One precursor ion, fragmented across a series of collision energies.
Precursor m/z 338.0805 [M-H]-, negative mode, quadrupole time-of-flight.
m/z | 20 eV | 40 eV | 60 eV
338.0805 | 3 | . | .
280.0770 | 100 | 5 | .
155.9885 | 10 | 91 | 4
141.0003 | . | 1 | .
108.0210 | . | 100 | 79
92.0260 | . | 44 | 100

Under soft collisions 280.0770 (C12H14N3O3S-) leads; under hard collisions 92.0260 (C4H2N3-) leads.
- Formula: C14H17N3O5S
- Please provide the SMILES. CCN(c1cnn(C)c1)S(=O)(=O)c1ccc(OCC(=O)O)cc1
- Identify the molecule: 2-{4-[ethyl(1-methyl-1H-pyrazol-4-yl)sulfamoyl]phenoxy}acetic acid
